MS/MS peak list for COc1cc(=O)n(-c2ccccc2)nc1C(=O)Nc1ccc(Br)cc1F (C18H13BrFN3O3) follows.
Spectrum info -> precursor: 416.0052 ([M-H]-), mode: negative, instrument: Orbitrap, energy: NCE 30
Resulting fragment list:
201.066:100[C11H9N2O2-] 50.003:32 82.029:21 40.019:7 78.918:6 174.055:6
